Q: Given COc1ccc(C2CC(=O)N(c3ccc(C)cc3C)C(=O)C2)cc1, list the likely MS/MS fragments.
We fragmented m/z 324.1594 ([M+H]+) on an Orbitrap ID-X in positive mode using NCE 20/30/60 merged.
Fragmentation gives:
Large, over 30%:
105.070 120.057 120.080 122.096 135.080 161.060 324.160
Medium, 5 to 30%:
79.054 133.064 137.059 148.075
Small, up to 5%:
103.054
